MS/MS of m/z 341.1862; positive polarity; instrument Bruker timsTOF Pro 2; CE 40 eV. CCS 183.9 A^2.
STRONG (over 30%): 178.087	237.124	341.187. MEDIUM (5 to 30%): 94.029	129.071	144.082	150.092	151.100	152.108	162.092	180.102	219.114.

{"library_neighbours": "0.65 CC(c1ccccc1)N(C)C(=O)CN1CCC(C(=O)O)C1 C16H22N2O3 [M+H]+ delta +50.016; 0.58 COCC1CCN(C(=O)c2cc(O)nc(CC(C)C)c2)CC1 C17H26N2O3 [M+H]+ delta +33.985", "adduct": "[M+H]+", "candidate_formulas": "C20H24N2O3 (+0.7 ppm), C13H30ClN4O2P (-1.7 ppm), C15H27F3N2OS (-2.0 ppm), C18H21FN6 (-6.6 ppm); 43 CHNOPSFCl formulas within 10 ppm", "formula": "C20H24N2O3", "precursor_ion": "C20H25N2O3+", "fragments": "237.124 C12H17N2O3+, 178.087 C10H12NO2+, 152.108 C9H14NO+, 151.100 C9H13NO+, 94.029 C5H4NO+", "groups": "amide, alcohol, benzene ring, pyridine, pyrrolidine", "smiles": "CC(C)Cc1cc(C(=O)N2CC(O)CC2c2ccccc2)cc(O)n1"}
